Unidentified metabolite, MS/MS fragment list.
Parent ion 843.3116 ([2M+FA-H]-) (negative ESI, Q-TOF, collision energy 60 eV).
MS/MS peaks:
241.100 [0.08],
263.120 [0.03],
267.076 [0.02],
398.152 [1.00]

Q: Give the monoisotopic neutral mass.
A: 399.1583
Q: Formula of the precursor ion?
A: C49H43N6O8-
Q: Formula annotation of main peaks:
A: 398.152 C24H20N3O3-; 241.100 C14H13N2O2-
Q: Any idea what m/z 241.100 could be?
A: C14H13N2O2-
Q: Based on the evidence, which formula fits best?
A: C24H21N3O3
Q: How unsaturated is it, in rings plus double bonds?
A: 16
Q: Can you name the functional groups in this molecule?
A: amide; methoxy; benzene ring; indole
Q: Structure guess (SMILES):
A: COc1ccccc1NC(=O)c1ccc(NC(=O)Cc2c[nH]c3ccccc23)cc1
